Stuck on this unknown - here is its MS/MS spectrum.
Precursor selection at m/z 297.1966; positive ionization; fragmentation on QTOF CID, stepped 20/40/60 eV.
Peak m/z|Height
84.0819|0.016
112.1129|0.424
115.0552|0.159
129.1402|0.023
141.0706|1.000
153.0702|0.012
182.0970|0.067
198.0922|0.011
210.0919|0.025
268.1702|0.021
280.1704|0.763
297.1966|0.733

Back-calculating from [M+H]+, 297.1966 - 1.0073 yields a neutral mass of 296.1893 Da.
Candidate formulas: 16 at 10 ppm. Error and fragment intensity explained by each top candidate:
C19H24N2O +1.6 ppm, 98%
C16H25FN2O2 -2.3 ppm, 54%
C9H22F2N8O +2.9 ppm, 98%
C11H28N4O3S +3.8 ppm, 52%
C12H21FN8 +6.8 ppm, 57%
Result: C19H24N2O (+1.6 ppm, RDBE 9). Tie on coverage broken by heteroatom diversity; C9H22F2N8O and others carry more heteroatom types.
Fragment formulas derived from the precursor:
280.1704 C19H22NO+, loss of ammonia (H3N)
182.0970 C13H12N+, loss of C6H13NO
141.0706 C11H9+, loss of C8H16N2O
112.1129 C7H14N+, loss of C12H11NO
Cleavage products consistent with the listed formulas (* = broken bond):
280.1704 *C(C)C1CCCN(C(=O)Cc2cccc3ccccc23)C1
141.0706 *Cc1cccc2ccccc12
Formula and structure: C19H24N2O; CC(N)C1CCCN(C(=O)Cc2cccc3ccccc23)C1
